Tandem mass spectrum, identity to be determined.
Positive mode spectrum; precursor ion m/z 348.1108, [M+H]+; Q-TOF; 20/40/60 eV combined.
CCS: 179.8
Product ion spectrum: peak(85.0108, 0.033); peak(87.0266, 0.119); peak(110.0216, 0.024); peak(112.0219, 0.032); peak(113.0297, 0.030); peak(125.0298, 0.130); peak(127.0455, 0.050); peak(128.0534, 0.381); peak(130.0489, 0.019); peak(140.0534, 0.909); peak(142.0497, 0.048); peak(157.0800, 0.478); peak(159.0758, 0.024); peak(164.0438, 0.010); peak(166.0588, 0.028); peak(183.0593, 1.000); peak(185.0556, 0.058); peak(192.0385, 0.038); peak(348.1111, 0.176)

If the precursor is [M+H]+, then M = 348.1108 - 1.0073 = 347.1035 Da.
Accurate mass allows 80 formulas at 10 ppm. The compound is C13H16F3N5OS (+2.2 ppm, 7 rings plus double bonds).
With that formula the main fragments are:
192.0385 C6H5F3N3O+, loss of C7H12N2S
183.0593 C8H11N2OS+, loss of C5H6F3N3
140.0534 C7H10NS+, loss of C6H7F3N4O
128.0534 C6H10NS+, loss of C7H7F3N4O
112.0219 C5H6NS+, loss of C8H11F3N4O
These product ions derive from c1c(NC(=O)NCCc2ncc(CC)s2)cnn1CC(F)(F)F, molecular formula C13H16F3N5OS.
